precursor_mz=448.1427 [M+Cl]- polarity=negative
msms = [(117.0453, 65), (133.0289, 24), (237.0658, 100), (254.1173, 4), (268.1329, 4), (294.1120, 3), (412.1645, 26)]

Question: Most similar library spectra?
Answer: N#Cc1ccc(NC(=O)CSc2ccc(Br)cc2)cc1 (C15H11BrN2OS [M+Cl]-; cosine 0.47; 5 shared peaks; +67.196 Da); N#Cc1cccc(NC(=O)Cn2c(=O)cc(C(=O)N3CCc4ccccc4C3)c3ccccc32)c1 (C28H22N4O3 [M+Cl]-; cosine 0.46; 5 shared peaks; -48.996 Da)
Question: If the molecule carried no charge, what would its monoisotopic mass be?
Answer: 413.1739
Question: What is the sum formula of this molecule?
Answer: C25H23N3O3
Question: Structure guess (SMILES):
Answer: CCc1cccc(C)c1NC(=O)COc1ccccc1C(=O)Nc1ccc(C#N)cc1
Question: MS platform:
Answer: Orbitrap ID-X, MSn scans merged into one pseudo-MS2
Question: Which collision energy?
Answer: NCE 15/20/40/60 merged
